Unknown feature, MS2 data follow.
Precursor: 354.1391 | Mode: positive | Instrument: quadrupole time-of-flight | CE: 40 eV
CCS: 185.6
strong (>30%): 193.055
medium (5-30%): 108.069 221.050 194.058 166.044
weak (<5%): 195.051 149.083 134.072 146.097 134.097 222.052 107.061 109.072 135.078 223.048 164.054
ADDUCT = [M+H]+
FORMULA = C18H19N5OS
SMILES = Cc1cc(C)n2c(SCC(=O)N3c4ccccc4CC3C)nnc2n1
